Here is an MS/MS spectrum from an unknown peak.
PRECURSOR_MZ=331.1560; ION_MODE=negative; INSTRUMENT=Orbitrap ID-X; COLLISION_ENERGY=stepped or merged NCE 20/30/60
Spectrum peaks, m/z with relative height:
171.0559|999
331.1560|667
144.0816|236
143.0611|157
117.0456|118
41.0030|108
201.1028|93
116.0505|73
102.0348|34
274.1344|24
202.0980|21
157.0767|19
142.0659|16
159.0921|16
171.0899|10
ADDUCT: [M-H]-
NEUTRAL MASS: 332.1637
PRECURSOR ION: C20H19N4O-
FRAGMENTS: 171.0559 C10H7N2O-; 144.0816 C10H10N-; 143.0611 C9H7N2-; 117.0456 C7H5N2-; 41.0030 C2HO-
FORMULA: C20H20N4O
RDBE: 13
SMILES: CC(c1cccc(C#N)c1)N(C)C(=O)CCc1[nH]nc2ccccc12
